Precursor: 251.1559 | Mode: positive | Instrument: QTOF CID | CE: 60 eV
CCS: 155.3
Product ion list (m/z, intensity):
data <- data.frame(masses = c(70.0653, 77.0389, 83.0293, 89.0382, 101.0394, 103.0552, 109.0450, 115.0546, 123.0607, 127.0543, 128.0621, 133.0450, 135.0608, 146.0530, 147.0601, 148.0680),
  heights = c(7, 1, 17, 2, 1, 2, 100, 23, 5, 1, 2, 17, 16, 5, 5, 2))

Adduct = [M+H]+
Neutral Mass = 250.1481
Precursor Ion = C14H20FN2O+
Fragments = 133.0450 C9H6F+; 115.0546 C9H7+; 109.0450 C7H6F+
Formula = C14H19FN2O
Rdbe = 6
Smiles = NCCC(=O)N1CCCC1Cc1cccc(F)c1
